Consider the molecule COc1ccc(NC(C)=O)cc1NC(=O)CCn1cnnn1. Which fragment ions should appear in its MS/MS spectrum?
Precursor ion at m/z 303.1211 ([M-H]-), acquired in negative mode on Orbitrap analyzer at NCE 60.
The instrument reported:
{179.0812, 3}|{164.0582, 100}|{149.0347, 9}|{122.0478, 3} (C4H4N5-)|{121.0398, 4}|{69.0200, 69} (CHN4-)|{42.0092, 3}
